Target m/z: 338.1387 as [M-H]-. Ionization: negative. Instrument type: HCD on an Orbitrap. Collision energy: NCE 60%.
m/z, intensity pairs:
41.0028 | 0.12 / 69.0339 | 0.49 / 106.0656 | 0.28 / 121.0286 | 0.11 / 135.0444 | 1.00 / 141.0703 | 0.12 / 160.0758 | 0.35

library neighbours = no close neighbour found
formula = C20H21NO4
fragments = 160.0758 C10H10NO-, 135.0444 C8H7O2-, 106.0656 C7H8N-, 69.0339 C4H5O-, 41.0028 C2HO-
smiles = Cc1ccc(NC(=O)CCCC(=O)OCC(=O)c2ccccc2)cc1
